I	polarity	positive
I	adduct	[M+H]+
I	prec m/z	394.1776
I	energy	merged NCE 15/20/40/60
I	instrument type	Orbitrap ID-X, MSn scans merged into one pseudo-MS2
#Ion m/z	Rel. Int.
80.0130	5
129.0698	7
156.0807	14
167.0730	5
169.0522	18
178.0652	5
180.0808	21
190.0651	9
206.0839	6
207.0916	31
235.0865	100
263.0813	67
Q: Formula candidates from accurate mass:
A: C11H26ClF2N7O4 (+0.1 ppm), C10H26F3N9S2 (-0.4 ppm), C22H29ClFNS (+2.5 ppm), C22H23N3O4 (+3.7 ppm), C18H29ClFNO5 (-3.8 ppm); 46 CHNOPSFCl formulas within 5 ppm
Q: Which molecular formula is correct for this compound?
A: C22H23N3O4
Q: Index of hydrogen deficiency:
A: 13
Q: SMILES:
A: CC(C)CC(NC(=O)Cn1nc(-c2cccc3ccccc23)ccc1=O)C(=O)O
